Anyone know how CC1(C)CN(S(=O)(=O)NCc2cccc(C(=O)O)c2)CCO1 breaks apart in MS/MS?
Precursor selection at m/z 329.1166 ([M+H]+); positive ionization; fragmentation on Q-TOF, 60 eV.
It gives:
|ProductMz|rel_int|label|
|:---|:---|:---|
|135.0443|1.00|C8H7O2+|
|84.0805|0.87|C5H10N+|
|77.0389|0.51|C6H5+|
|107.0499|0.29|C7H7O+|
|79.0542|0.27|C6H7+|
|89.0387|0.22|C7H5+|
|91.0546|0.19|C7H7+|
|128.0637|0.06||
|106.0655|0.05|C7H8N+|
|98.0977|0.04|C6H12N+|
|90.0472|0.04|C7H6+|
|104.0496|0.03|C7H6N+|
